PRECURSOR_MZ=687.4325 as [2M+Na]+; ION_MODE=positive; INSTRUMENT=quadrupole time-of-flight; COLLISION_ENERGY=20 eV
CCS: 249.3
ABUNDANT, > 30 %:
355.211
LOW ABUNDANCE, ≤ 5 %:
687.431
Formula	C18H28N4O2
